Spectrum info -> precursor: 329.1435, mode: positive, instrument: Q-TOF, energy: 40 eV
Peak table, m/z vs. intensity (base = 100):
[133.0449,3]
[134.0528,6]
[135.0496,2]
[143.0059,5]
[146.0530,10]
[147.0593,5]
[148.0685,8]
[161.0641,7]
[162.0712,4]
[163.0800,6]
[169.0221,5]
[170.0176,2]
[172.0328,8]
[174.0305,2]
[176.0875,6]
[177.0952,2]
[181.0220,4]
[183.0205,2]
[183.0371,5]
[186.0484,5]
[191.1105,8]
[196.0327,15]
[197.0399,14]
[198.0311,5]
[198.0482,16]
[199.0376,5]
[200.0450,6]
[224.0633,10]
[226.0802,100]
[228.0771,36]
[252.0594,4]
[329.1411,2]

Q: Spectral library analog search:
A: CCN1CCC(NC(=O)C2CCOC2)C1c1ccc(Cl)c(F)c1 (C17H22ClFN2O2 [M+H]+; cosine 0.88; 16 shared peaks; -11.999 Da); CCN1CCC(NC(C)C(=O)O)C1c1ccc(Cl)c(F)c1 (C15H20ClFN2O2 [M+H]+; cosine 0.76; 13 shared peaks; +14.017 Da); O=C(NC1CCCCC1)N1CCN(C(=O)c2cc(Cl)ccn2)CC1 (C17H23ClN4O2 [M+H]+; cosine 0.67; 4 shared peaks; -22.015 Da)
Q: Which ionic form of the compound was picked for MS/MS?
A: [M+H]+
Q: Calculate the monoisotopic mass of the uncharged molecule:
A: 328.1354
Q: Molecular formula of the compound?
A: C16H22ClFN2O2
Q: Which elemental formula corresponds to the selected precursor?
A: C16H23ClFN2O2+
Q: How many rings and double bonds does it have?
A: 6
Q: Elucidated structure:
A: CCN1CCC(NC(=O)C(C)OC)C1c1ccc(Cl)c(F)c1
Q: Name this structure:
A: N-[2-(4-chloro-3-fluorophenyl)-1-ethylpyrrolidin-3-yl]-2-methoxypropanamide
